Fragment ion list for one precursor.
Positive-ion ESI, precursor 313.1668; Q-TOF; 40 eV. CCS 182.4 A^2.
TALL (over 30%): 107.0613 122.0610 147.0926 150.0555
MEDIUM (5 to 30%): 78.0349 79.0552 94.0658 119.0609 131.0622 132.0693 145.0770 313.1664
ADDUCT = [M+H]+
FORMULA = C17H20N4O2
SMILES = CCc1cc(C(=O)NC2CCN(c3ccccn3)C2)cc(=O)[nH]1
